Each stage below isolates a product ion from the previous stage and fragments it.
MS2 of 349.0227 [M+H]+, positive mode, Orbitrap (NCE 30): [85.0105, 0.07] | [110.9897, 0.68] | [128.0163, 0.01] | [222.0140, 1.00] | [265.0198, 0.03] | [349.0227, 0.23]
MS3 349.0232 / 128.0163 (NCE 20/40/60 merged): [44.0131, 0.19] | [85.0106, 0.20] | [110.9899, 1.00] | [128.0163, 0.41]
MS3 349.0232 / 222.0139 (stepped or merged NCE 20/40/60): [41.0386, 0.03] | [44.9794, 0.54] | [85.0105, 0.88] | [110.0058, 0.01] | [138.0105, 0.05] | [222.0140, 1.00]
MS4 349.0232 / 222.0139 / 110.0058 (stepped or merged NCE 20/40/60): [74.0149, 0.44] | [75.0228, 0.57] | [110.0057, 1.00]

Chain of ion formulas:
C16H14ClN2OS2+, minus C11H8ClNS gives C5H6NOS+
C16H14ClN2OS2+, minus C5H5NOS gives C11H9ClNS+, minus C6H5Cl gives C5H4NS+
formula: C16H13ClN2OS2
name: N-{2-[2-(4-chlorophenyl)-1,3-thiazol-4-yl]ethyl}thiophene-2-carboxamide
smiles: O=C(NCCc1csc(-c2ccc(Cl)cc2)n1)c1cccs1
